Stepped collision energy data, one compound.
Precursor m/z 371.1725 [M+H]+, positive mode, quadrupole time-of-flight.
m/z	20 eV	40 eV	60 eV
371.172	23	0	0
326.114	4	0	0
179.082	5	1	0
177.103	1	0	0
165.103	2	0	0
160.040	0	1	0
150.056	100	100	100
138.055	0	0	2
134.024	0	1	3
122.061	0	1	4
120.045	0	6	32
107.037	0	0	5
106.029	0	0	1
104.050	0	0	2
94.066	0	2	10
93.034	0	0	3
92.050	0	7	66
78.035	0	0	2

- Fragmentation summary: 150.056 C8H8NO2+, 120.045 C7H6NO+, 94.066 C6H8N+, 92.050 C6H6N+
- Elemental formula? C19H22N4O4
- Which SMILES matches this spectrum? COc1nc(C)ccc1C(=O)N1CC2CC1C2c1ocnc1C(=O)N(C)C
